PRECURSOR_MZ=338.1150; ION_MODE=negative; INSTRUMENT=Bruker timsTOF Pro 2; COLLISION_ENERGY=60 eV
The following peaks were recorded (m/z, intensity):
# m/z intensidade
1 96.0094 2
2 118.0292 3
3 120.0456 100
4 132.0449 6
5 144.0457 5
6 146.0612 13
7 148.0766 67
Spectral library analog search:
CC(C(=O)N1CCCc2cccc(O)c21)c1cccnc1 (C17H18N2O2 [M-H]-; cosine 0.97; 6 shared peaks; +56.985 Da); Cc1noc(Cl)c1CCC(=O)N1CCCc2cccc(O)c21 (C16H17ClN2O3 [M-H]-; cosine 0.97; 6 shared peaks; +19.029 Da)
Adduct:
[M-H]-
Neutral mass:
339.1219
Candidate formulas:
C18H17N3O4 (+1.1 ppm), C10H21F4N3O3S (-5.0 ppm), C9H22N7O3PS (-5.8 ppm), C15H27Cl2NOS (+9.5 ppm); 61 CHNOPSFCl formulas within 10 ppm
Formula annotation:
C18H17N3O4
Functional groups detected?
amide; phenol; benzene ring; furan
Putative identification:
3-[3-(furan-3-yl)-1,2,4-oxadiazol-5-yl]-1-(8-hydroxy-1,2,3,4-tetrahydroquinolin-1-yl)propan-1-one
Canonical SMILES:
O=C(CCc1nc(-c2ccoc2)no1)N1CCCc2cccc(O)c21
